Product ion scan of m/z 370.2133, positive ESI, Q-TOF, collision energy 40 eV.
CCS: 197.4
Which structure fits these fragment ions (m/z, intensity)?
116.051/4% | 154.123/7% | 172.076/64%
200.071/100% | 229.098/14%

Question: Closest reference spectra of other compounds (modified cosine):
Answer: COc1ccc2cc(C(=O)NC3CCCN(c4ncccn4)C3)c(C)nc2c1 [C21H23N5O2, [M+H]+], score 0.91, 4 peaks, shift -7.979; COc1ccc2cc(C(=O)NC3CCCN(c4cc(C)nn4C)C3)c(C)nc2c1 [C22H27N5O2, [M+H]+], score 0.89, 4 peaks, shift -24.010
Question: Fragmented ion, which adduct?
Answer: [M+H]+
Question: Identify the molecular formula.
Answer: C21H27N3O3
Question: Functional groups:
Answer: amide; methoxy; benzene ring; pyridine
Question: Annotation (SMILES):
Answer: C(=O)(CCNC(=O)c1cc2cc(OC)ccc2nc1C)N1CCCCCC1
